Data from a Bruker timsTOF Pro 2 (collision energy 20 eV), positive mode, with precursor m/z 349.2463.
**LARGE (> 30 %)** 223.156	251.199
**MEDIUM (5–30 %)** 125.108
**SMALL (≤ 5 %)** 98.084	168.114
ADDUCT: [M+H]+
FORMULA: C16H28N8O
FRAGMENTS: 251.199 C12H23N6+, 223.156 C11H19N4O+, 125.108 C7H13N2+
GROUPS: tertiary amine, piperazine
SMILES: CCCCn1nnnc1CN1CCN(C(C)c2nc(CC)no2)CC1
